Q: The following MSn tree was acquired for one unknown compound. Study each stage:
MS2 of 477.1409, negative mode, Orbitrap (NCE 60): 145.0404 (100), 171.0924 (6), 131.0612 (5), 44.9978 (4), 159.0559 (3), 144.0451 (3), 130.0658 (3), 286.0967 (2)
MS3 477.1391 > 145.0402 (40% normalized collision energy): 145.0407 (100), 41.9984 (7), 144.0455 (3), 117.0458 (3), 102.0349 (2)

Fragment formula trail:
C24H21N4O7- -(C16H16N2O6)-> C8H5N2O-
Which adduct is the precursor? [M+HCOO]-. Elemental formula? C23H20N4O5. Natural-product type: Alkaloids > Anthranilic acid alkaloids. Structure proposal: CC1(C)C(=O)N2c3ccccc3C3(CC(n4cnc5ccccc5c4=O)C(=O)O3)C2N1O. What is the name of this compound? Tryptoquivaline G. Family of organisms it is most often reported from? Trichocomaceae.
